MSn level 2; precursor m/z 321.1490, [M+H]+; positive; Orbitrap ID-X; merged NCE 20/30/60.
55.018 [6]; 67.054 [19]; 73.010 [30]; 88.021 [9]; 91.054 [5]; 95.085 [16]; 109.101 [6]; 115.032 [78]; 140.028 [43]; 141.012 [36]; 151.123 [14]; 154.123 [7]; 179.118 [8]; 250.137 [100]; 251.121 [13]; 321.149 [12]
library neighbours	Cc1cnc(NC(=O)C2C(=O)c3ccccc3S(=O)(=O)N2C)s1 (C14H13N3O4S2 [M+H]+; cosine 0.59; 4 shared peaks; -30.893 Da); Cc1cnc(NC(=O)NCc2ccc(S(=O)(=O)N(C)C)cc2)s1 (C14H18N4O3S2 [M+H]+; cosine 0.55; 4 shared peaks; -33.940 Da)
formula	C14H20N6OS
fragments	251.121 C13H19N2OS+; 141.012 C5H5N2OS+; 115.032 C4H7N2S+; 95.085 C7H11+; 67.054 C5H7+
smiles	Cc1cnc(NC(=O)CC2(Cn3cnnn3)CCCCC2)s1
